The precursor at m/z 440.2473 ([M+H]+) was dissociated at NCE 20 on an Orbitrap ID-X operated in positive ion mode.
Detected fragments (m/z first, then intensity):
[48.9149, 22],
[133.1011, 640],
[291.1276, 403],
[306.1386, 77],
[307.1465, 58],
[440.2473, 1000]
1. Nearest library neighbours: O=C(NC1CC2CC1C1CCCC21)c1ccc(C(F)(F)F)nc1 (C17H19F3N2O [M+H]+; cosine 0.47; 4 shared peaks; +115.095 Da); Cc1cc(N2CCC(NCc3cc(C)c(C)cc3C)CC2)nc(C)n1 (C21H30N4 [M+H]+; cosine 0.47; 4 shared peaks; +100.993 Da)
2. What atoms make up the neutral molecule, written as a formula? C24H33N5OS
3. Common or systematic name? 1-[2-(THIOMORPHOLIN-4-YL)PYRIMIDIN-5-YL]-N-[(2,4,6-TRIMETHYLPHENYL)METHYL]PIPERIDINE-4-CARBOXAMIDE
4. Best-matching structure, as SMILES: Cc1cc(C)c(CNC(=O)C2CCN(c3cnc(N4CCSCC4)nc3)CC2)c(C)c1
